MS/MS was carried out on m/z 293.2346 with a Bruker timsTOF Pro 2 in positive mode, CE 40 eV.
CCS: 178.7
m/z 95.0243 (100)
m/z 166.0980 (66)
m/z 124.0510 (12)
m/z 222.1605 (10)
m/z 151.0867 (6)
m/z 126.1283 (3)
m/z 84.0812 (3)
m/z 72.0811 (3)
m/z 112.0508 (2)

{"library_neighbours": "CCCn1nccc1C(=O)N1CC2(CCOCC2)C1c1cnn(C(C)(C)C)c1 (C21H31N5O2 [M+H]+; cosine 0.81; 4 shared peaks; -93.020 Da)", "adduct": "[M+H]+", "neutral_mass": "292.2263", "candidate_formulas": "C13H29FN4O2 (-0.4 ppm), C15H33ClN2O (-2.8 ppm), C16H28N4O (+3.5 ppm), C13H32N4OS (-8.1 ppm), C9H25FN10 (+8.7 ppm); 7 CHNOPSFCl formulas within 10 ppm", "formula": "C16H28N4O", "smiles": "CC(CNC(=O)c1cnn(C(C)(C)C)c1)CN1CCCC1", "name": "1-tert-butyl-N-[2-methyl-3-(pyrrolidin-1-yl)propyl]-1H-pyrazole-4-carboxamide"}
